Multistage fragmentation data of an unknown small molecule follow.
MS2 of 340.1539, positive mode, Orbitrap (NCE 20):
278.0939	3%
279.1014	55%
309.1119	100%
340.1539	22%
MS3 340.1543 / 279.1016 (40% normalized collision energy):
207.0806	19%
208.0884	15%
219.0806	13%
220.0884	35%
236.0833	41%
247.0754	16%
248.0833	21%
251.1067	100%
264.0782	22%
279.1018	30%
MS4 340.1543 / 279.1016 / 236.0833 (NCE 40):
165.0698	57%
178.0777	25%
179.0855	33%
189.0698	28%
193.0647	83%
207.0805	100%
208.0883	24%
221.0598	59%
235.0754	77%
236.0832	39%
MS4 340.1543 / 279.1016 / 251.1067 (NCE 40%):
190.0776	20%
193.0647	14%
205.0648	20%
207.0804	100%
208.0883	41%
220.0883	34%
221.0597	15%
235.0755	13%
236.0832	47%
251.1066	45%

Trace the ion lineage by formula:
C20H22NO4+, minus C2H7NO gives C18H15O3+, minus C2H3O gives C16H12O2+
C20H22NO4+, minus C2H7NO gives C18H15O3+, minus CO gives C17H15O2+
So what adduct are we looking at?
[M+H]+
Best-fit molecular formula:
C20H21NO4
Compound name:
L-dicentrine
What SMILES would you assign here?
C1Oc2cc3c4c(c2O1)-c1cc(OC)c(OC)cc1CC4N(C)CC3
